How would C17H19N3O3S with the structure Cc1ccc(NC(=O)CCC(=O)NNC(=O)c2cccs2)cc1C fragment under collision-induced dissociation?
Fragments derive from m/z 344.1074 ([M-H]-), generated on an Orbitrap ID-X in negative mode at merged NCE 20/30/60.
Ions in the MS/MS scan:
strong (>30%): 141.0120 [C5H5N2OS-] 202.0863 [C12H12NO2-] 223.0172 [C9H7N2O3S-] 344.1062 [C17H18N3O3S-]
medium (5-30%): 41.9980 [CNO-] 57.0088 [CHN2O-] 82.9955 [C4H3S-] 98.0242 [C4H4NO2-] 120.0813 [C8H10N-] 174.0916 [C11H12NO-]
weak (<5%): 260.1028 [C13H14N3O3-]
